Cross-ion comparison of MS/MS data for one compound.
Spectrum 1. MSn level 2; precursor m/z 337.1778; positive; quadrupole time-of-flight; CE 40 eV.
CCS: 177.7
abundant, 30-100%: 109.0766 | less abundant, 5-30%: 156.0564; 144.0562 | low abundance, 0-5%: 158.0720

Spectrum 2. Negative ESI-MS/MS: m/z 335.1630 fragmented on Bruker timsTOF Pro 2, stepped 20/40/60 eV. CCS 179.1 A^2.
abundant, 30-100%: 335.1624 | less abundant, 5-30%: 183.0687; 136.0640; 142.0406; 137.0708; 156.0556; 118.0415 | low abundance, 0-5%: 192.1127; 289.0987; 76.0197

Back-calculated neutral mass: 336.1705 from 337.1778 as [M+H]+, 336.1703 from 335.1630 as [M-H]-.
- Elemental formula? C18H20N6O
- Major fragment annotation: from the [M-H]- precursor, 192.1127 C10H14N3O-, 183.0687 C10H7N4-, 156.0556 C9H6N3-, 142.0406 C8H4N3-, 137.0708 C7H9N2O-
- Proposed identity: 3-{[3-(3,5-dimethyl-1H-pyrazol-4-yl)morpholin-4-yl]methyl}imidazo[1,2-a]pyridine-6-carbonitrile
- Deduced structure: c1cc(C#N)cn2c(CN3CCOCC3c3c(C)n[nH]c3C)cnc12
